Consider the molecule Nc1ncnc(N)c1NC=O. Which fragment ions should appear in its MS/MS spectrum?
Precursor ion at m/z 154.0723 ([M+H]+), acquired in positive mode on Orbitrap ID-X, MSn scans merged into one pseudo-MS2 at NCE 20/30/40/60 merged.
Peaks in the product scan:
dominant, > 30 % at m/z 55.0291 126.0775 [C4H8N5+].
intermediate, 5–30 % at m/z 45.0448 82.0400 109.0509 [C4H5N4+] 119.0353 [C5H3N4+] 136.0619 [C5H6N5+] 154.0726 [C5H8N5O+].
minor, ≤ 5 % at m/z 92.0244 [C4H2N3+] 99.0666 137.0459 [C5H5N4O+].
